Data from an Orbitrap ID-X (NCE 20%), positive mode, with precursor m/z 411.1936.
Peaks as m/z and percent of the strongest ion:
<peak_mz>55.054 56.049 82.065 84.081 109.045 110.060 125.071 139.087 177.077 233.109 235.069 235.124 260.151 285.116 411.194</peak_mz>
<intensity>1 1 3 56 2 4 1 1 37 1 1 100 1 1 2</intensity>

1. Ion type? [M+H]+
2. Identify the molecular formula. C21H23FN6O2
3. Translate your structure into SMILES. C1CN(C(=O)NCc2ccc(F)cc2)CCC1Oc1ncc(-c2cnn(C)c2)cn1
